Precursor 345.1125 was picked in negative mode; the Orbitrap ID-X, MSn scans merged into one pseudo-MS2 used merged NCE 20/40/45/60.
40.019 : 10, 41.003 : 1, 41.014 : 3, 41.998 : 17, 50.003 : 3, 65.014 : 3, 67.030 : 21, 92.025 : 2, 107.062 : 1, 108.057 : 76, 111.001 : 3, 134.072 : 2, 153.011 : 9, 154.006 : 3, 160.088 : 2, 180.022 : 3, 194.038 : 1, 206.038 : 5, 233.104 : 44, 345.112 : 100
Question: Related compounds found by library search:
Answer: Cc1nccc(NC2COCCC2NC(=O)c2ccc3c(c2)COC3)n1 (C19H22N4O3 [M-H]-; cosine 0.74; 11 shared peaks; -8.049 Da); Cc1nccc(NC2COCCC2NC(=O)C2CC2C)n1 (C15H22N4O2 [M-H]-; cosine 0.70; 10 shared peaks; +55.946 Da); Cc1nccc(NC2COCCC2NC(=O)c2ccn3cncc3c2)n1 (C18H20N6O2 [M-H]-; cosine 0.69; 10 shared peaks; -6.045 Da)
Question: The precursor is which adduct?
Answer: [M-H]-
Question: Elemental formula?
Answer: C17H19ClN4O2
Question: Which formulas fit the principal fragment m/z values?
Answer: 233.104 C11H13N4O2-, 153.011 C8H6ClO-, 108.057 C5H6N3-, 41.998 CNO-, 40.019 C2H2N-
Question: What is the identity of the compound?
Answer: 4-chloro-N-[(3S,4S)-3-[(2-methylpyrimidin-4-yl)amino]oxan-4-yl]benzamide
Question: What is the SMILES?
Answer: Cc1nccc(NC2COCCC2NC(=O)c2ccc(Cl)cc2)n1
